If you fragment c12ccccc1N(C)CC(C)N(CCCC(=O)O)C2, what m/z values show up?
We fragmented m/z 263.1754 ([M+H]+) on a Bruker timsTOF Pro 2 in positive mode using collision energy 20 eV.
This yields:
| m/z | rel. int. | ion |
|---|---|---|
| 126.092 | 2 | C7H12NO+ |
| 130.087 | 3 | C6H12NO2+ |
| 134.097 | 31 | C9H12N+ |
| 142.087 | 3 | C7H12NO2+ |
| 144.102 | 8 | C7H14NO2+ |
| 148.112 | 19 | C10H14N+ |
| 160.113 | 25 | C11H14N+ |
| 162.128 | 50 | C11H16N+ |
| 176.131 | 2 | C11H16N2+ |
| 263.176 | 100 | C15H23N2O2+ |
